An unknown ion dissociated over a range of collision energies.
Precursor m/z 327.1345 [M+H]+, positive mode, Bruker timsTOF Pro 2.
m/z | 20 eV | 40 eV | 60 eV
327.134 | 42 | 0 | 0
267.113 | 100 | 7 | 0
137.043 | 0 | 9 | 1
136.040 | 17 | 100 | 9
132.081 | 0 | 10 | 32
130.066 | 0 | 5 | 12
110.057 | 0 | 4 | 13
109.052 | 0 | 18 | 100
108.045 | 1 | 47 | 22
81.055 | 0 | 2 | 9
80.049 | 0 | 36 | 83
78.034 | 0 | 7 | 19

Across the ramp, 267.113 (C16H15N2O2+) is the base peak at the low end and 109.052 (C6H7NO+) at the high end.
1. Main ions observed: 267.113 C16H15N2O2+, 136.040 C7H6NO2+, 132.081 C9H10N+, 130.066 C9H8N+, 109.052 C6H7NO+, 108.045 C6H6NO+, 80.049 C5H6N+, 78.034 C5H4N+
2. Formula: C18H18N2O4
3. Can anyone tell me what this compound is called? methyl 2-(1-methyl-2-oxo-1,2-dihydropyridine-4-carbonyl)-1,2,3,4-tetrahydroisoquinoline-1-carboxylate
4. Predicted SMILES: COC(=O)C1c2ccccc2CCN1C(=O)c1ccn(C)c(=O)c1
